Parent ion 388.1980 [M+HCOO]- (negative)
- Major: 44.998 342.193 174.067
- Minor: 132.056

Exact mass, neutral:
343.2008
Which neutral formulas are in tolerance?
C17H29NO6 (+0.9 ppm), C18H25N5O2 (-3.0 ppm), C10H27ClFN9O (-3.8 ppm); 16 CHNOPSFCl formulas within 5 ppm
Assigned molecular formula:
C18H25N5O2
Fragment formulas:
342.193 C18H24N5O2-; 174.067 C9H8N3O-; 132.056 C7H6N3-
Molecular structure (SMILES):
Cc1nc(-c2cccc(NC(=O)NCCC3CCN(C)CC3)c2)no1
MS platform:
Orbitrap ID-X
CE:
NCE 20
